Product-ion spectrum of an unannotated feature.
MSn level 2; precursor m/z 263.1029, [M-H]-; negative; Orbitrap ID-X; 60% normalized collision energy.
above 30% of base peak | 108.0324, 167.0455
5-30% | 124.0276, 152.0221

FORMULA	C13H16N2O4
SMILES	COC(=O)c1cnc(NC(=O)C(C)C2CC2)c(O)c1
